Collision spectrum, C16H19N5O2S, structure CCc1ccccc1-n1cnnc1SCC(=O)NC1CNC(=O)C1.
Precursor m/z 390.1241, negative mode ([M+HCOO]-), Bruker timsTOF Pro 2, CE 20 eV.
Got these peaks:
ProductMz | Intensity | Ion
82.029 | 91 | C4H4NO-
125.037 | 59 | C5H5N2O2-
141.068 | 192 | C6H9N2O2-
171.024 | 443 | 
204.057 | 119 | 
218.075 | 66 | C11H12N3S-
261.081 | 644 | C12H13N4OS-
344.120 | 1000 | C16H18N5O2S-
Collision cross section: 186.6
